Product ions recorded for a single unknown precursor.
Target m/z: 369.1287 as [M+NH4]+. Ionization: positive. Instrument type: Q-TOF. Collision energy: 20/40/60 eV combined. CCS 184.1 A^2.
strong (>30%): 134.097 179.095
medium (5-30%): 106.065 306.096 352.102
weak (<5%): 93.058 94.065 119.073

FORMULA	C17H18FNO4S
SMILES	Cc1c(F)cccc1S(=O)(=O)Nc1ccc(C(C)(C)C(=O)O)cc1
